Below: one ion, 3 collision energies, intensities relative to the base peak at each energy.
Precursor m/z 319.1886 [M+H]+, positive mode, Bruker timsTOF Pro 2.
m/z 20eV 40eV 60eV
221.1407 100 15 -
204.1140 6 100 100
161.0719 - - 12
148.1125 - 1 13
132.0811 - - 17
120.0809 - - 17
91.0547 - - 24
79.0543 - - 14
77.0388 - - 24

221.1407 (C11H17N4O+) is most intense at low collision energy but is overtaken by 204.1140 (C11H14N3O+) at high collision energy.
Question: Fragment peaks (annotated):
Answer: 221.1407 C11H17N4O+; 204.1140 C11H14N3O+; 161.0719 C9H9N2O+; 120.0809 C8H10N+; 91.0547 C7H7+; 79.0543 C6H7+
Question: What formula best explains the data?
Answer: C15H22N6O2
Question: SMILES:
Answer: CCc1nnc(C(C)N2CCCC(c3cc(C(N)=O)[nH]n3)C2)o1
